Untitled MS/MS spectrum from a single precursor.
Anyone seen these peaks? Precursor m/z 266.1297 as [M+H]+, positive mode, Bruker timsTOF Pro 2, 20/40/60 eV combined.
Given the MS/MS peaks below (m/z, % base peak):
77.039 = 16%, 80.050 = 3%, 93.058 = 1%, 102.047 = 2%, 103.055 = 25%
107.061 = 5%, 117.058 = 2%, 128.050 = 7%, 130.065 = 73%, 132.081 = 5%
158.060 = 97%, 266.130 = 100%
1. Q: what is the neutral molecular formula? C16H15N3O
2. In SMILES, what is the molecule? Cn1ccc2cc(C(=O)NCc3ccncc3)ccc21
